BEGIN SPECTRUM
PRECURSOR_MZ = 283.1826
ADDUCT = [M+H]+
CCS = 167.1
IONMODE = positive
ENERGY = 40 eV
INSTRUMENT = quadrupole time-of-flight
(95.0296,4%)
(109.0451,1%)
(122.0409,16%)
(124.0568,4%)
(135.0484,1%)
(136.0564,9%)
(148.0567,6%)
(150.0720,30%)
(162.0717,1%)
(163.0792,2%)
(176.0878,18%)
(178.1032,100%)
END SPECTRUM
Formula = C15H23FN2O2
Precursor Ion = C15H24FN2O2+
Smiles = CC(O)C(O)CNC1CCCN(c2cccc(F)c2)C1
Name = 1-{[1-(3-fluorophenyl)piperidin-3-yl]amino}butane-2,3-diol
